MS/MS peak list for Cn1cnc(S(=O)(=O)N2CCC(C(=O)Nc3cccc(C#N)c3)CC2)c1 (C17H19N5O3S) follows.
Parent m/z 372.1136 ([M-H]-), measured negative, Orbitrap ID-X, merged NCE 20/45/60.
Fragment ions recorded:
mass	Relative intensity
63.9619	5
77.9649	11
81.0452	6
117.0453	64
145.0071	30
160.0180	87
211.0873	4
226.0985	2
372.1135	100
